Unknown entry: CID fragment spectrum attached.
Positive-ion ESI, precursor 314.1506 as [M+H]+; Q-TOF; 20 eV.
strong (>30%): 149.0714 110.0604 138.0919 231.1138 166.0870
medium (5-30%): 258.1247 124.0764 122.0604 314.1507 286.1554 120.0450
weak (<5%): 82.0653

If [M+H]+ is correct, the neutral compound is 314.1506 - 1.0073 = 313.1433 Da.
Q: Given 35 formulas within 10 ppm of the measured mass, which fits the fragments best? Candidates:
C10H19N9OS 0.0 ppm, 99%
C17H19N3O3 +2.2 ppm, 100%
C12H20ClN7O +4.9 ppm, 100%
C11H20N7O2P +5.5 ppm, 100%
C10H16FN9O2 +7.1 ppm, 100%
Rather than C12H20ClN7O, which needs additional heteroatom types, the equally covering C17H19N3O3 is selected (+2.2 ppm, RDBE 10).
Can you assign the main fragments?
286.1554 C16H20N3O2+, loss of carbon monoxide (CO)
258.1247 C14H16N3O2+, loss of C3H4O
149.0714 C8H9N2O+, loss of C9H11NO2
138.0919 C8H12NO+, loss of C9H8N2O2
124.0764 C7H10NO+, loss of C10H10N2O2
122.0604 C7H8NO+, loss of C10H12N2O2
110.0604 C6H8NO+, loss of C11H12N2O2
Here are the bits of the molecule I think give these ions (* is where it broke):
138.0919 *Cc1c(CC)noc1CC
124.0764 *c1c(CC)noc1CC
122.0604 *c1c(CC)noc1CC
Record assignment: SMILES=CCc1noc(CC)c1Cc1nc(-c2ccccc2OC)no1; formula=C17H19N3O3
